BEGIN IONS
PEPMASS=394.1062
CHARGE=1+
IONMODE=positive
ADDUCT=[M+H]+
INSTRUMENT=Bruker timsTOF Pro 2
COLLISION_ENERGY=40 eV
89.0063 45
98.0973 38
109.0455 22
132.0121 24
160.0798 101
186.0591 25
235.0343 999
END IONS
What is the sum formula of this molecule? C18H20FN3O2S2. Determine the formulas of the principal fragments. 235.0343 C11H8FN2OS+, 160.0798 C7H14NOS+, 89.0063 C3H5OS+. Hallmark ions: 109.0455 = fluorobenzyl. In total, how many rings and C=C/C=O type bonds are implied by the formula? 10. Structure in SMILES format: O=C(Nc1ncc(Cc2ccc(F)cc2)s1)N1CCC2CCC(C1)S2=O. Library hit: N-{5-[(4-fluorophenyl)methyl]-1,3-thiazol-2-yl}-9-oxo-9lambda4-thia-3-azabicyclo[4.2.1]nonane-3-carboxamide.
